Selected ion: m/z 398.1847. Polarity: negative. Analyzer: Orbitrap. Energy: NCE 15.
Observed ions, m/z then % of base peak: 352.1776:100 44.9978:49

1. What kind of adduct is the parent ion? [M+HCOO]-
2. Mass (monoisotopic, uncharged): 353.1852
3. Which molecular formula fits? C19H23N5O2
4. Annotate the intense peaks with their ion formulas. 352.1776 C19H22N5O2-
5. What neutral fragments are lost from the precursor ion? CH2O2 (formic acid from the adduct) to 352.1776
6. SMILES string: O=C(NC1CCN(C2CCCCC2)C1=O)c1ccnc(-c2ncc[nH]2)c1
